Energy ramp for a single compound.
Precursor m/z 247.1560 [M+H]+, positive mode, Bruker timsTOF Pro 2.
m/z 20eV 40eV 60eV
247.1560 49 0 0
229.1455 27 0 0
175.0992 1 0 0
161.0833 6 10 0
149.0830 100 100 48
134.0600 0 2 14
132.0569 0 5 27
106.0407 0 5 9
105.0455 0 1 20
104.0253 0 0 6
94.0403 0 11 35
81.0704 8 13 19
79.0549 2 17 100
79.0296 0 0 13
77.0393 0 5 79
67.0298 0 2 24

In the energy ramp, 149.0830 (C7H9N4+) starts as the base peak and 79.0549 (C6H7+) ends as it.
- Fragmentation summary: 229.1455 C13H17N4+; 161.0833 C8H9N4+; 149.0830 C7H9N4+; 132.0569 C7H6N3+; 105.0455 C6H5N2+; 81.0704 C6H9+; 79.0549 C6H7+; 77.0393 C6H5+
- State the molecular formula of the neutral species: C13H18N4O
- Inferred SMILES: CCc1nc(C#N)cc(NC(C)C2(CO)CC2)n1
